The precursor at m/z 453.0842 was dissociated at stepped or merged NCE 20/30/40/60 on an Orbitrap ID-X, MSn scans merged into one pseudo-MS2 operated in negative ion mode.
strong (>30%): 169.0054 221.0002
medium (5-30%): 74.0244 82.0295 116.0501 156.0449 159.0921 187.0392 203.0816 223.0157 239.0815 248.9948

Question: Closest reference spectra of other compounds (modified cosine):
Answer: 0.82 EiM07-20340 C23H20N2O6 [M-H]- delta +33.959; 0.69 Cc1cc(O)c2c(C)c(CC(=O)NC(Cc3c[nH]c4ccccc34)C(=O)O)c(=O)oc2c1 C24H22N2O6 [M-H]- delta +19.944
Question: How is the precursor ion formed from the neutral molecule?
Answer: [M-H]-
Question: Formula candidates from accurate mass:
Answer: C13H27O13PS (+1.1 ppm), C26H19N2O2PS (+2.2 ppm), C20H23Cl2F3O4 (-2.4 ppm), C23H19ClN2O6 (-3.7 ppm), C15H27ClF3N2O2PS2 (+5.0 ppm); 187 CHNOPSFCl formulas within 5 ppm
Question: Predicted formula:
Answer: C23H19ClN2O6
Question: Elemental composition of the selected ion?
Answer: C23H18ClN2O6-
Question: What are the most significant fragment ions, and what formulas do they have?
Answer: 248.9948 C12H6ClO4-; 221.0002 C11H6ClO3-; 203.0816 C11H11N2O2-; 187.0392 C11H7O3-; 169.0054 C8H6ClO2-; 116.0501 C8H6N-; 82.0295 C4H4NO-; 74.0244 C2H4NO2-
Question: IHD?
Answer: 15
Question: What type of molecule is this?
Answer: Organic acids and derivatives / Carboxylic acids and derivatives
Question: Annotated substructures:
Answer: carboxylic acid, amide, phenol, benzene ring, indole, aryl chloride
Question: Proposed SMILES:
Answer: Cc1c(CC(=O)NC(Cc2c[nH]c3ccccc23)C(=O)O)c(=O)oc2cc(O)c(Cl)cc12
